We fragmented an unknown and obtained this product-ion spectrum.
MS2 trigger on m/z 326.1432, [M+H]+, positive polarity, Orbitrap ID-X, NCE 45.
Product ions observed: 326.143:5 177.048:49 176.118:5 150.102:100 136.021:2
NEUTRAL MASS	325.1361
PRECURSOR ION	C17H20N5S+
FRAGMENTS	177.048 C9H9N2S+, 176.118 C10H14N3+, 150.102 C8H12N3+
FORMULA	C17H19N5S
RDBE	11
GROUPS	aniline nitrogen; benzene ring; piperazine; pyrimidine
SMILES	Cc1cc(C)nc(N2CCN(c3nsc4ccccc34)CC2)n1
